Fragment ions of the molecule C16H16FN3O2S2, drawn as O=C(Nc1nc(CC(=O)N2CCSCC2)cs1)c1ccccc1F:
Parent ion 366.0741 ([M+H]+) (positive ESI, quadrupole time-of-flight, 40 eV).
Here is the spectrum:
| m/z | rel. int. |
|---|---|
| 123.025 | 100 |
| 235.034 | 41 |
| 104.054 | 18 |
| 263.029 | 5 |
| 95.030 | 4 |
| 176.051 | 3 |
| 76.023 | 3 |
| 208.023 | 2 |
